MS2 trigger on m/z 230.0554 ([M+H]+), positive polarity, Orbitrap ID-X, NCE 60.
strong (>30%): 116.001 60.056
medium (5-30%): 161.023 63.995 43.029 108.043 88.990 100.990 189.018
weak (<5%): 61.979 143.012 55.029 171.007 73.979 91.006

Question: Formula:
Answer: C6H8ClN7O
Question: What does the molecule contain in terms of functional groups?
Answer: guanidine; aryl chloride
Question: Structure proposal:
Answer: NC(N)=NC(=O)c1nc(Cl)c(N)nc1N
Question: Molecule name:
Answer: Amiloride
